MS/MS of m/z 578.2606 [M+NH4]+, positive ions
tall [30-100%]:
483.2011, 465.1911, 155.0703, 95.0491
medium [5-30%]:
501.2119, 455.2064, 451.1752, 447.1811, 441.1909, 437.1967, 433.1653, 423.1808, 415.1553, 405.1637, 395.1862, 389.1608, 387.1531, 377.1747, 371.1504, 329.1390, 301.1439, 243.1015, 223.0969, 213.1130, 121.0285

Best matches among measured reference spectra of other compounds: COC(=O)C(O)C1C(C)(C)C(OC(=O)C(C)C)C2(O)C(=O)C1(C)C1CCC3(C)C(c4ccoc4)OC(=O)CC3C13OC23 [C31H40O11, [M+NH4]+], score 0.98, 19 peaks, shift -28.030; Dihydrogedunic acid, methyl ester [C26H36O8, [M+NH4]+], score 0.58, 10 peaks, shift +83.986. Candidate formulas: C20H42Cl2F3N4O4P (-0.9 ppm), C24H46Cl2N2O4S2 (-1.5 ppm), C29H36O11 (+1.8 ppm); 257 CHNOPSFCl formulas within 5 ppm. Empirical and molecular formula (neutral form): C29H36O11. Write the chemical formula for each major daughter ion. 483.2011 C27H31O8+, 465.1911 C27H29O7+, 423.1808 C25H27O6+, 155.0703 C8H11O3+, 95.0491 C6H7O+. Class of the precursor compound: Triterpenoids. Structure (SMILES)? COC(=O)C(O)C1C(C)(C)C(OC(C)=O)C2(O)C(=O)C1(C)C1CCC3(C)C(c4ccoc4)OC(=O)CC3C13OC23. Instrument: Orbitrap ID-X. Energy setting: NCE 20%.
